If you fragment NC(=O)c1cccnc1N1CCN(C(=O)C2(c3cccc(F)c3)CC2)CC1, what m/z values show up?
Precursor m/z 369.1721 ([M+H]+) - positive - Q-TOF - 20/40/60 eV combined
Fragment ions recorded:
|M/Z|rel_int|label|
|:---|:---|:---|
|109.0460|14|C7H6F+|
|115.0552|37||
|133.0457|20|C9H6F+|
|135.0614|100|C9H8F+|
|163.0563|11|C10H8FO+|
|172.0878|14||
|174.0671|2||
|206.0987|3|C12H13FNO+|
|352.1469|46|C20H19FN3O2+|
|369.1727|51|C20H22FN4O2+|
CCS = 186.2
